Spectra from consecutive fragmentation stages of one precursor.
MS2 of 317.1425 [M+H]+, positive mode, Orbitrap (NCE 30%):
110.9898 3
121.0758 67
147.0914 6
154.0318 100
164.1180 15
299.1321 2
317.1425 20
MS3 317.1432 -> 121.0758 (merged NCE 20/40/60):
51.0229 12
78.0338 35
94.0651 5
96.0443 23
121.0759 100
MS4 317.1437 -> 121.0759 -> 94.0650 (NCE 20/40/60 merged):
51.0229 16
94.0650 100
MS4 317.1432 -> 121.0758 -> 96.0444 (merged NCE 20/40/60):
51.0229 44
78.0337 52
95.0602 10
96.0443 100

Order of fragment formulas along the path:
C16H21N4OS+ -(C9H12N2OS)-> C7H9N2+ -(CHN)-> C6H8N+
Formula: C16H20N4OS
Smiles: O=C(NCCN1CCN(c2ccccn2)CC1)c1cccs1
